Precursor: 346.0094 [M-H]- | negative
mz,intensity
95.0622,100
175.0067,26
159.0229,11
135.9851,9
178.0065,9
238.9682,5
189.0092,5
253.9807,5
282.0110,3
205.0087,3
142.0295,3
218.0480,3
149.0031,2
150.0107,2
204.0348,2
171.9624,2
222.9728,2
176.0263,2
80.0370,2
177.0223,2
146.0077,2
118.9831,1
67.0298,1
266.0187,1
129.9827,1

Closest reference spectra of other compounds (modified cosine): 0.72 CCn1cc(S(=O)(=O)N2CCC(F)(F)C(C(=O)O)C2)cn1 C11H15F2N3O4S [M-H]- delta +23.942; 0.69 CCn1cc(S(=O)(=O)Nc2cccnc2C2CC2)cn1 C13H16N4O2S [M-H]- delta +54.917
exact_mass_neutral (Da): 347.0165
Suggest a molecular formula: C12H14ClN3O3S2
Proposed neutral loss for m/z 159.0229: C7H6ClNOS
Identify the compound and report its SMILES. CCn1cc(S(=O)(=O)Nc2cccc(Cl)c2S(C)=O)cn1
Title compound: N-(3-chloro-2-methanesulfinylphenyl)-1-ethyl-1H-pyrazole-4-sulfonamide
Which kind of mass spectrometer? Bruker timsTOF Pro 2
Which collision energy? 60 eV
CCS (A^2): 173.5
